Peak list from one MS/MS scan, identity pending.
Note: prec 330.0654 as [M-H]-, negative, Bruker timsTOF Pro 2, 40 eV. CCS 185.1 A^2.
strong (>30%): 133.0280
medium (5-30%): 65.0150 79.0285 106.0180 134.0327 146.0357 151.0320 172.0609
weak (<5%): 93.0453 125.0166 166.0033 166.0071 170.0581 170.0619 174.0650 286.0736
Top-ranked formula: C16H14ClN3O3
Assigned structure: O=C(O)c1cnc(C(=O)N2CCCC2c2ccccc2Cl)cn1
